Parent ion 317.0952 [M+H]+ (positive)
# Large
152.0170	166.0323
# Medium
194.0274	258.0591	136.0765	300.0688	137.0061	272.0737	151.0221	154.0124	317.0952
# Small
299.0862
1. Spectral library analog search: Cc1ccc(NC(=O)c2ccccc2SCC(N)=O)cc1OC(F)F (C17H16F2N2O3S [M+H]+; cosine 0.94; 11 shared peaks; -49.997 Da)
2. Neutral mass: 316.0882
3. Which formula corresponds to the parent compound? C16H16N2O3S
4. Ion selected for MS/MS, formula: C16H17N2O3S+
5. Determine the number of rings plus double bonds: 10
6. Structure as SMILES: COc1ccc(NC(=O)c2ccccc2SCC(N)=O)cc1
7. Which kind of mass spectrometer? Bruker timsTOF Pro 2
8. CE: 20 eV
9. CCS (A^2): 174.5
